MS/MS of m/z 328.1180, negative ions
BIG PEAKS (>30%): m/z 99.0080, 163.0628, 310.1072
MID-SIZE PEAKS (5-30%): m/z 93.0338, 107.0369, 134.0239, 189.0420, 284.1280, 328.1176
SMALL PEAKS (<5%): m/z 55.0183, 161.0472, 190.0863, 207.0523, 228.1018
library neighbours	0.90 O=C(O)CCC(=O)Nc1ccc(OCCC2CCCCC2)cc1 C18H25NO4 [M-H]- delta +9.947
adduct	[M-H]-
formula	C18H19NO5
precursor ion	C18H18NO5-
rdbe	10
smiles	O=C(O)CCC(=O)Nc1ccc(OCCOc2ccccc2)cc1
name	4-oxo-4-[4-(2-phenoxyethoxy)anilino]butanoic acid
instrument	Orbitrap ID-X
collision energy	NCE 30
